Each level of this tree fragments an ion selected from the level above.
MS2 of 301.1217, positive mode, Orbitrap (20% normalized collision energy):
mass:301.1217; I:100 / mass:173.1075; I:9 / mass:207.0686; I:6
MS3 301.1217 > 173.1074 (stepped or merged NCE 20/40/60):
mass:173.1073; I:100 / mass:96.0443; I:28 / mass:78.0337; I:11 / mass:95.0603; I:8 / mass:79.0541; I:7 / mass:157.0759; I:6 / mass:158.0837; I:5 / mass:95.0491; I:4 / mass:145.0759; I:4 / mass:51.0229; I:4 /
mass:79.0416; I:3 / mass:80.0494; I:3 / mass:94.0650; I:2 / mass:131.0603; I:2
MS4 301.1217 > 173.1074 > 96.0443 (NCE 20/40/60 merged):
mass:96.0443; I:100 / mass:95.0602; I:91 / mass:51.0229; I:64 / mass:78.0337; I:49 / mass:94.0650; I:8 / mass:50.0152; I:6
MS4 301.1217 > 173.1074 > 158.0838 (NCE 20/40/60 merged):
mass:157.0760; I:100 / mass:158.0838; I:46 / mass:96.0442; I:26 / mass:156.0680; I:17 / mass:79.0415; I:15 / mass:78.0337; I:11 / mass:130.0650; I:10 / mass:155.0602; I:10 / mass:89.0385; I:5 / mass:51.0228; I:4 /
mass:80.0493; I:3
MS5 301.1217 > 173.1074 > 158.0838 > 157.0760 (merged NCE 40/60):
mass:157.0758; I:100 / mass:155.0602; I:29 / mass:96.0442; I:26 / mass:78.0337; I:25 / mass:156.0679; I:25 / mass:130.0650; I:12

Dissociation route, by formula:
C16H18ClN4+ -(C5H5ClN2)-> C11H13N2+ -(CH3)-> C10H10N2+ -(H)-> C10H9N2+
What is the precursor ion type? [M+H]+. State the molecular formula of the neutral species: C16H17ClN4. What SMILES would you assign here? Clc1cnccc1N1CCC2CN(c3ccccn3)CC21.
